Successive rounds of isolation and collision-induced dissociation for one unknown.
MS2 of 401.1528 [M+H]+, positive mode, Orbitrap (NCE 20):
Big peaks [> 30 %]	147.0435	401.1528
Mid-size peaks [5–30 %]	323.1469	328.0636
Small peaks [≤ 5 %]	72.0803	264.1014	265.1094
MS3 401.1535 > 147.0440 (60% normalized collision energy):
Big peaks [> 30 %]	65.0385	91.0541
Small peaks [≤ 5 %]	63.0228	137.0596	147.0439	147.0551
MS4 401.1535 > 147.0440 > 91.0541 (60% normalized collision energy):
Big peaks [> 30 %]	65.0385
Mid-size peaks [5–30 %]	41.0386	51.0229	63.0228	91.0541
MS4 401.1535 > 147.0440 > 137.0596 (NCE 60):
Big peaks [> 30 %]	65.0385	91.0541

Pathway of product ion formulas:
C21H25N2O4S+ -(C12H18N2O2S)-> C9H7O2+ -(C2O2)-> C7H7+
Top-ranked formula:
C21H24N2O4S
Propose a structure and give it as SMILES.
CCN(CC)S(=O)(=O)c1ccc2c(c1)CCN2C(=O)c1ccc2c(c1)CCO2
